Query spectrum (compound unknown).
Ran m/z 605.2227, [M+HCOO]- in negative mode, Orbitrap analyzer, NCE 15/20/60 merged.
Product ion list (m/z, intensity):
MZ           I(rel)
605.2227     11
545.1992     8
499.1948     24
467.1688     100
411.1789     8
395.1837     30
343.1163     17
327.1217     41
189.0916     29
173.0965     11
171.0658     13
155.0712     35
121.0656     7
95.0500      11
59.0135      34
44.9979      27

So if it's [M+HCOO]-, the molecule itself is 605.2227 - 44.9982 = 560.2245 Da.
5 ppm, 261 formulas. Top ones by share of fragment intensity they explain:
C24H36F4O10 +0.1 ppm, 100%
C26H28N10O5 +0.1 ppm, 100%
C30H37FO7S +0.2 ppm, 100%
C29H36O11 -2.3 ppm, 100%
Fragment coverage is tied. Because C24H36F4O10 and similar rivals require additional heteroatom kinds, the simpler C29H36O11 is chosen (-2.3 ppm; RDBE 12).
Peak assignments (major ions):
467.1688 C26H27O8-, loss of C4H10O5
395.1837 C24H27O5-, loss of C6H10O8
327.1217 C19H19O5-, loss of C11H18O8
189.0916 C12H13O2-, loss of C18H24O11
155.0712 C8H11O3-, loss of C22H26O10
59.0135 C2H3O2-, loss of C28H34O11; acetate or sugar cross-ring ion
44.9979 CHO2-, loss of C29H36O11
Cleavage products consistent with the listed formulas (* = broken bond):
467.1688 *C(=O)C(O)C1C(C)(C)C(*)C2(O)C(=O)C1(C)C1CCC3(C)C(c4ccoc4)OC(=O)CC3C13OC23
Spectrum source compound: COC(=O)C(O)C1C(C)(C)C(OC(C)=O)C2(O)C(=O)C1(C)C1CCC3(C)C(c4ccoc4)OC(=O)CC3C13OC23, C29H36O11.
Class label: Triterpenoids
